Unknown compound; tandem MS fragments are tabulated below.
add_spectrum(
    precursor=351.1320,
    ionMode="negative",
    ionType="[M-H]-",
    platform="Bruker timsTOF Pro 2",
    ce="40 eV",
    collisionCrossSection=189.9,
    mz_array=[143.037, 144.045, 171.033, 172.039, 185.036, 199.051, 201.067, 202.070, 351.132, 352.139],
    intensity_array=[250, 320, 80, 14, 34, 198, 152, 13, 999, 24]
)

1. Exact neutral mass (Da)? 352.1399
2. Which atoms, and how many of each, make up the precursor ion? C18H18F3N2O2-
3. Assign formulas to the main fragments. 199.051 C11H7N2O2-; 144.045 C9H6NO-; 143.037 C9H5NO-
4. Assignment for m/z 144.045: C9H6NO-
5. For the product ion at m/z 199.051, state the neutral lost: C7H11F3
6. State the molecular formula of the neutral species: C18H19F3N2O2
7. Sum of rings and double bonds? 9
8. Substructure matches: amide, benzene ring, pyridine, trifluoromethyl
9. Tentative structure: CN(C(=O)c1c[nH]c(=O)c2ccccc12)C1CCC(C(F)(F)F)CC1
